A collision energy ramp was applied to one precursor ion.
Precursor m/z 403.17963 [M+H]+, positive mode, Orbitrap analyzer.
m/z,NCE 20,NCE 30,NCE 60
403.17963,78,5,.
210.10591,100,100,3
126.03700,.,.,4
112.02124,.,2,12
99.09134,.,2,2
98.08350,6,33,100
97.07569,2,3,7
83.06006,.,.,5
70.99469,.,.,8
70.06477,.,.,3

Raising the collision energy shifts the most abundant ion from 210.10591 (C10H16N3S+) to 98.08350 (C5H10N2+).
Molecular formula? C20H26N4O3S
Suggested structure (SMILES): CCOC(=O)c1ccccc1NC(=O)CN1CCN(Cc2csc(C)n2)CC1
